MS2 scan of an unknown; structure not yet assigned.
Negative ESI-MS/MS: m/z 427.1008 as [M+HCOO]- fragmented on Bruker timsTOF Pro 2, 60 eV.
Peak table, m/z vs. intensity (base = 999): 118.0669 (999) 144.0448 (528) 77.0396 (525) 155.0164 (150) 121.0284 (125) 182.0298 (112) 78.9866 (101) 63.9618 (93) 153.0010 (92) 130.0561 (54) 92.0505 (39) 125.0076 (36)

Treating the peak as [M+HCOO]- leaves a neutral of 427.1008 - 44.9982 = 382.1026 Da.
Filtering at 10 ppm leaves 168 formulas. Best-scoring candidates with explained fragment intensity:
C15H16F2N6O2S +0.6 ppm, 100%
C17H22N2O4S2 +1.3 ppm, 100%
C20H19ClN4S +1.8 ppm, 100%
C18H18N6S2 -2.2 ppm, 100%
Spectrum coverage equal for C17H22N2O4S2 and C18H18N6S2. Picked C17H22N2O4S2, +1.3 ppm, RDBE 8.
Observed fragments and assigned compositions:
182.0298 C8H8NO2S-, loss of C10H15NO4S
155.0164 C7H7O2S-, loss of C11H16N2O4S
144.0448 C9H6NO-, loss of C9H17NO5S2
121.0284 C7H5O2-, loss of C11H18N2O4S2
118.0669 C8H8N-, loss of C10H15NO6S2
78.9866 CH3O2S-, loss of C17H20N2O4S
77.0396 C6H5-, loss of C12H18N2O6S2
Matched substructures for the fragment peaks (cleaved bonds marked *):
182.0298 *NC1CS(=O)(=O)c2ccccc21
155.0164 *CS(=O)(=O)c1ccccc1*
78.9866 *CS(*)(=O)=O
77.0396 *c1ccccc1*
Our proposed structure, O=C(NC1CCOC2(CCSC2)C1)NC1CS(=O)(=O)c2ccccc21, matches the formula C17H22N2O4S2.
